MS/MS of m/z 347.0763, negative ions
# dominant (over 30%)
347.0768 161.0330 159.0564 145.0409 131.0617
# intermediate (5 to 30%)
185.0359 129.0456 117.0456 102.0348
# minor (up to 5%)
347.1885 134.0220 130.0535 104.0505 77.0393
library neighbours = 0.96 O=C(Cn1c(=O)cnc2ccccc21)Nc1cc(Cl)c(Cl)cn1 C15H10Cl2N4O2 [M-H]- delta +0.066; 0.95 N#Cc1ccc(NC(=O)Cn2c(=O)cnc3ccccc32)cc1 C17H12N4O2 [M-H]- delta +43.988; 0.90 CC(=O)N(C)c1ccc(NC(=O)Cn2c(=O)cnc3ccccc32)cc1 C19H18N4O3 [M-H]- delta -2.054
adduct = [M-H]-
candidate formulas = C16H11F3N4O2 (+0.5 ppm), C14H16F3N2O3P (-4.3 ppm), C12H19F3O6S (-5.4 ppm), C15H19Cl2FN2O2 (+8.1 ppm); 112 CHNOPSFCl formulas within 10 ppm
formula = C16H11F3N4O2
smiles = n1ccc(C(F)(F)F)cc1NC(=O)Cn1c(=O)cnc2ccccc21
instrument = Bruker timsTOF Pro 2
collision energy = stepped 20/40/60 eV
ccs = 175.2
